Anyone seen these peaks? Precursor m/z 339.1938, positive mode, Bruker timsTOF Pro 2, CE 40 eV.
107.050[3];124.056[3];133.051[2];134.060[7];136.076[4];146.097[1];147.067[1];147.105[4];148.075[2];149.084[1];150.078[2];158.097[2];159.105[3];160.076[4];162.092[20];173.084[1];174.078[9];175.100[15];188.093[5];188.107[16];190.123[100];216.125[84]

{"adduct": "[M+H]+", "neutral_mass": "338.1855", "formula": "C18H22N6O", "smiles": "COc1cccc(N2CCCC(Nc3ncnc4c3cnn4C)C2)c1", "name": "1-(3-methoxyphenyl)-N-{1-methyl-1H-pyrazolo[3,4-d]pyrimidin-4-yl}piperidin-3-amine"}
